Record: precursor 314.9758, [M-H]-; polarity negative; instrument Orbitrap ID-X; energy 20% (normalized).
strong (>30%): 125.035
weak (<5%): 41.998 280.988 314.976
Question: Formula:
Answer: C12H10Cl2N2O2S
Question: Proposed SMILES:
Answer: Clc1ccc(CSCc2cc(=O)[nH]c(=O)[nH]2)cc1Cl
Question: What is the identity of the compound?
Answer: 6-{[(3,4-dichlorobenzyl)sulfanyl]methyl}-2,4(1H,3H)-pyrimidinedione
